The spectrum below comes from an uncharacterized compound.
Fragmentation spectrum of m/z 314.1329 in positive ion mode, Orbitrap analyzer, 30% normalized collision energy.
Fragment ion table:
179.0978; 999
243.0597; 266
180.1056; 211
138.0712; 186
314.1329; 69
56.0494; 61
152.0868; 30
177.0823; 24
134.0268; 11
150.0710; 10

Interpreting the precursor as [M+H]+ gives M = 314.1329 - 1.0073, i.e. 313.1256 Da.
16 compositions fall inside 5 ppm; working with C14H20FN3O2S (-1.3 ppm; RDBE 6).
Product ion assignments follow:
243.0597 C10H12FN2O2S+, loss of pyrrolidine (C4H9N)
179.0978 C10H12FN2+, loss of C4H9NO2S
138.0712 C8H9FN+, loss of C6H12N2O2S
56.0494 C3H6N+, loss of C11H15FN2O2S
Possible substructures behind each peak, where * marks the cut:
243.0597 *S(=O)(=O)N1CCN(c2ccccc2F)CC1
179.0978 *N1CCN(c2ccccc2F)CC1
Note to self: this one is O=S(=O)(N1CCCC1)N1CCN(c2ccccc2F)CC1, C14H20FN3O2S.
